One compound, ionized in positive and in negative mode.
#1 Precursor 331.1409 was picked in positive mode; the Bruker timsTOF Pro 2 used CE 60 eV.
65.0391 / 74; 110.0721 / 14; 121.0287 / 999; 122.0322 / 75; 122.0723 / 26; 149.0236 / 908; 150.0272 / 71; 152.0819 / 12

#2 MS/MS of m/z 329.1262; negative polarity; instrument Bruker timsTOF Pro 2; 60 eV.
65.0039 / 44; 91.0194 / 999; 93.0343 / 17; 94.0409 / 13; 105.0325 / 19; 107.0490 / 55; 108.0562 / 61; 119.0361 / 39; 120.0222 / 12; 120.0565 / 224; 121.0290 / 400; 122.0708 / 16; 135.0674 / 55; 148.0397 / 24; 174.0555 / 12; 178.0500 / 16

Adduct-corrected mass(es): 330.1336 from 331.1409 as [M+H]+; 330.1335 from 329.1262 as [M-H]-.
Q: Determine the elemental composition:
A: C16H18N4O4
Q: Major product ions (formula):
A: from the [M-H]- precursor, 121.0290 C7H5O2-, 120.0565 C6H6N3-, 108.0562 C5H6N3-, 107.0490 C7H7O-, 91.0194 C6H3O-
Q: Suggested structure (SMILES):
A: c1(C(=O)N(C)CC2OCCC2c2ncn[nH]2)ccc2c(c1)OCO2
